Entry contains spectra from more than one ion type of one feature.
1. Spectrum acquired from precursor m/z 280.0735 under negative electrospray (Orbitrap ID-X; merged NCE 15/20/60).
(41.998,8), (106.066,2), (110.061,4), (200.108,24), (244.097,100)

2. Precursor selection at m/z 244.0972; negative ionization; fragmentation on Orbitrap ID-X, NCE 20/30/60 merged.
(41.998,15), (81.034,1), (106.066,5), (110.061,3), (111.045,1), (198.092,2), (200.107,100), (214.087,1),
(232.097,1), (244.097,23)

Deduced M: 245.1041 from 280.0735 as [M+Cl]-, 245.1045 from 244.0972 as [M-H]-.
Q: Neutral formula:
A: C14H15NO3
Q: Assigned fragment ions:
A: from the [M-H]- precursor, 200.107 C13H14NO-, 110.061 C6H8NO-, 106.066 C7H8N-, 41.998 CNO-
Q: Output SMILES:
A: Cc1ccc(NC(=O)C2CC=CC2)cc1C(=O)O
